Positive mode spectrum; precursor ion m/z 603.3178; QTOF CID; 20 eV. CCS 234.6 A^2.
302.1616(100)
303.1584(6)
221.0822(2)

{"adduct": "[2M+H]+", "formula": "C15H19N5O2", "fragments": "302.1616 C15H20N5O2+", "groups": "lactam; methoxy; primary amine; benzene ring", "smiles": "COc1ccccc1N1CCC(n2cc(CCN)nn2)C1=O"}
